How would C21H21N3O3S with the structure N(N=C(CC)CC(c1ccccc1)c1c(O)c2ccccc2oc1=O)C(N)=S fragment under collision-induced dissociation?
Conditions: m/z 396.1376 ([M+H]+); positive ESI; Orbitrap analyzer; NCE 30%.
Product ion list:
large [above 30% of base peak]: 147.1037, 244.0961 [C14H14NO3+], 251.0696 [C16H11O3+] | medium [5-30%]: 71.0725 [C4H9N+], 106.0647, 129.0476 [C5H9N2S+], 132.0803, 146.0742 [C5H12N3S+], 158.0959 [C11H12N+], 217.0789 [C12H13N2S+], 226.0858 [C14H12NO2+], 230.0806, 265.0853 [C17H13O3+], 321.1355 [C20H19NO3+] | small [below 5%]: 70.0647 [C4H8N+], 305.1165 [C20H17O3+]
